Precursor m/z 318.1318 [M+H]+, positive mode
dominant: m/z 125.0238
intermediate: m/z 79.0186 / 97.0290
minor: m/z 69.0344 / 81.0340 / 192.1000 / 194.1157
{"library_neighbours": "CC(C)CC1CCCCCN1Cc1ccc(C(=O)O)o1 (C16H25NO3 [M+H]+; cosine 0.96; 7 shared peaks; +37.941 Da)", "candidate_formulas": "C15H18F3NO3 (+2.0 ppm), C8H15F4N7O2 (+6.9 ppm), C21H16FNO (+9.2 ppm); 48 CHNOPSFCl formulas within 10 ppm", "formula": "C15H18F3NO3", "smiles": "O=C(O)c1ccc(CN2CCC(C(F)(F)F)C3(CCC3)C2)o1", "instrument": "Bruker timsTOF Pro 2", "collision_energy": "40 eV", "ccs": "167.8"}
